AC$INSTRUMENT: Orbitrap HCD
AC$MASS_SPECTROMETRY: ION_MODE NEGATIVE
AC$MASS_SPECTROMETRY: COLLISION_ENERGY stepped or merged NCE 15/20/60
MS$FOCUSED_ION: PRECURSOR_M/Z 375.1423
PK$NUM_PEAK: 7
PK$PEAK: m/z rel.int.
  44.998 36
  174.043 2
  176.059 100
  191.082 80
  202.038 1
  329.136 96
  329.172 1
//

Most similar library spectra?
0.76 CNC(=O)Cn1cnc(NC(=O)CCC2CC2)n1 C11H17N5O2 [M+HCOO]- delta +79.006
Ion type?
[M+HCOO]-
Possible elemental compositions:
C14H26Cl2F2N2 (0.0 ppm), C15H18N6O3 (+0.2 ppm), C13H27ClO7 (-1.3 ppm), C10H21F3N6OS (-2.6 ppm), C9H24Cl2N8O (-2.8 ppm); 29 CHNOPSFCl formulas within 5 ppm
Formula:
C15H18N6O3
Which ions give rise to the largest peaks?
329.136 C15H17N6O3-, 191.082 C10H11N2O2-
List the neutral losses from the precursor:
CH2O2 (formic acid from the adduct) to 329.136
Assigned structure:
COc1cc2c(cc1NC(=O)NCc1cnn(C)n1)NC(=O)CC2
